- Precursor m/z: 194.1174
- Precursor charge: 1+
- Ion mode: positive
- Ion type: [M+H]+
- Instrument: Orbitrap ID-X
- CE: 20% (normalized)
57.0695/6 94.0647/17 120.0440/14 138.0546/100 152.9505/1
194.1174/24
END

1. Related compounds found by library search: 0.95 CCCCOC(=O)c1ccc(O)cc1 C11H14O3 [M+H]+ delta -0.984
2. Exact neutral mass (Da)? 193.1103
3. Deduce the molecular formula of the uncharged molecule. C11H15NO2
4. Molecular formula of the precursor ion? C11H16NO2+
5. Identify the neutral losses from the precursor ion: C4H8 (butene) to 138.0546
6. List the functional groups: ester, aniline nitrogen, benzene ring
7. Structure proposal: CCCCOC(=O)c1ccc(N)cc1
8. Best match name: Butyl 4-aminobenzoate
